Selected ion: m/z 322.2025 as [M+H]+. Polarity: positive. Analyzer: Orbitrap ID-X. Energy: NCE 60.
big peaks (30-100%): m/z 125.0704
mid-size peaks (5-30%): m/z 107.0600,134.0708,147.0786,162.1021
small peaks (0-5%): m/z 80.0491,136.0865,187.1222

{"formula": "C19H23N5", "groups": "aniline nitrogen, benzene ring, imidazole, pyrimidine", "smiles": "CCc1cnc(N2CC(n3c(C(C)C)nc4ccccc43)C2)nc1"}
